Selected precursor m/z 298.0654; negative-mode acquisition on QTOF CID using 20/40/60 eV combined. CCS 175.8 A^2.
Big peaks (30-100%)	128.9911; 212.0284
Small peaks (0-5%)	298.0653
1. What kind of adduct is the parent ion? [M-H]-
2. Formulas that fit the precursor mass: C15H13N3O2S (-0.6 ppm), C14H15ClFNO3 (+0.8 ppm), C9H12F3N3O5 (-0.8 ppm), C12H14FN3O3S (-4.4 ppm), C11H9N9S (+8.4 ppm); 48 CHNOPSFCl formulas within 10 ppm
3. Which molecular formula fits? C14H15ClFNO3
4. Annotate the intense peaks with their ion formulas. 212.0284 C10H8ClFNO-; 128.9911 C6H3ClF-
5. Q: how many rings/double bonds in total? 7
6. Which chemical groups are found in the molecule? carboxylic acid, amide, benzene ring, aryl fluoride, aryl chloride
7. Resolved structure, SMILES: CC(CN(C(=O)c1cc(Cl)ccc1F)C1CC1)C(=O)O
